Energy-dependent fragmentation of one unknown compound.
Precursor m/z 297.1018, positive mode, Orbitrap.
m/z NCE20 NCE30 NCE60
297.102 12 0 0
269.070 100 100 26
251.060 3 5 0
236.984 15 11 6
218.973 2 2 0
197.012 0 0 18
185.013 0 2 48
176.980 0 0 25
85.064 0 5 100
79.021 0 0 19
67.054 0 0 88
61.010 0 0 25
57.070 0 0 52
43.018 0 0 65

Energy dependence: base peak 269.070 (C10H13N4O3S+) at low CE -> 85.064 (C5H9O+) at high CE.
Adduct: [M+H]+
Fragments: 269.070 C10H13N4O3S+; 197.012 C6H5N4O2S+; 185.013 C5H5N4O2S+; 85.064 C5H9O+; 67.054 C5H7+; 57.070 C4H9+; 43.018 C2H3O+
Formula: C12H16N4O3S
Smiles: CCOC(=O)c1ncn2nc(NCC3CCCO3)sc12
